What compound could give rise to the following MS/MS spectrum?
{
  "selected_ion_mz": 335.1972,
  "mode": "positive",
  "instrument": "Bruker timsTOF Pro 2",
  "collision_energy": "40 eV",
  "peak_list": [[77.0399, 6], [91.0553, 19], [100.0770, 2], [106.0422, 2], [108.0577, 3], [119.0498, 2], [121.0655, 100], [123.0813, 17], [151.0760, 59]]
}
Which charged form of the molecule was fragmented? [M+H]+. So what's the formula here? C18H26N2O4. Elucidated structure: COc1ccc(OC)c(CN(C(=O)C2CN(C)CCO2)C2CC2)c1. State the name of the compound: N-cyclopropyl-N-[(2,5-dimethoxyphenyl)methyl]-4-methylmorpholine-2-carboxamide.
